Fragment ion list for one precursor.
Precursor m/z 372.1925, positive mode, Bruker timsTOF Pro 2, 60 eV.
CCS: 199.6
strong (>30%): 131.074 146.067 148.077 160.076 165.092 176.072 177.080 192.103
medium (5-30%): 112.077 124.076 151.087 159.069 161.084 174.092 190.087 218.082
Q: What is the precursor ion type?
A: [M+H]+
Q: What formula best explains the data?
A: C20H25N3O4
Q: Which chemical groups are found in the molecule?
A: amide, methoxy, benzene ring, pyrimidine
Q: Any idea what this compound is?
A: 3-[2-(6,7-dimethoxy-1,2,3,4-tetrahydroisoquinolin-2-yl)-2-oxoethyl]-6-(propan-2-yl)-3,4-dihydropyrimidin-4-one
Q: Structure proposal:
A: COc1cc2c(cc1OC)CN(C(=O)Cn1cnc(C(C)C)cc1=O)CC2
